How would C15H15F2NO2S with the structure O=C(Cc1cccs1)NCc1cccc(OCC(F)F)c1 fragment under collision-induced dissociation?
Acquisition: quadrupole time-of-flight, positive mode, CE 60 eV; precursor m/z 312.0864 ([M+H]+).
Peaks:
- Small peaks (0-5%): 89.039
- Mid-size peaks (5-30%): 79.055 [C6H7+]; 90.047 [C7H6+]; 97.011; 106.042; 109.046; 123.061
- Big peaks (30-100%): 77.039; 78.047 [C6H6+]; 91.055; 107.050; 171.063
CCS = 171.9
